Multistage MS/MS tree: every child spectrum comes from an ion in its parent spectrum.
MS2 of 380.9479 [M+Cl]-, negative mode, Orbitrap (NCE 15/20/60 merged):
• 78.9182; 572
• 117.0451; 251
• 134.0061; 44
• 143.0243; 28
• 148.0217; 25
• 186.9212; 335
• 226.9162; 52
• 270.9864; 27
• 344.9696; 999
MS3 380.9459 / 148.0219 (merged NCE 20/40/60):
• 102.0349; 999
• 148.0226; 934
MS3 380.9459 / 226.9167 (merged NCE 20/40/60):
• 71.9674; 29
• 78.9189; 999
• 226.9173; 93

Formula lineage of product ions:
C15H11BrClN2OS-, minus C7H5BrClNO gives C8H6NS-
C15H11BrClN2OS-, minus C7H7ClN2 gives C8H4BrOS-
Assigned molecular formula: C15H11BrN2OS
Best-matching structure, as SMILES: N#Cc1ccc(NC(=O)CSc2ccc(Br)cc2)cc1
